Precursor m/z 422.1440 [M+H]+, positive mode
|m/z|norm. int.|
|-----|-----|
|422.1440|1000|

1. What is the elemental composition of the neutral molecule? C22H20FN5OS
2. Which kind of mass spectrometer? Orbitrap ID-X
3. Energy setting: NCE 20
